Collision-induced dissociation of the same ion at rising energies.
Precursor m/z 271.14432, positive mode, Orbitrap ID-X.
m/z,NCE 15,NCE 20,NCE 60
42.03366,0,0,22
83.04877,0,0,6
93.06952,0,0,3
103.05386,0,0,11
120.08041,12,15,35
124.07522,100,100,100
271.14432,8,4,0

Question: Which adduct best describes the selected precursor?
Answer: [M+H]+
Question: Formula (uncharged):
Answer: C16H18N2O2
Question: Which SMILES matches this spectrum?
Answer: Cc1ccc(C2NC(Cc3ccccc3)C(=O)N2C)o1
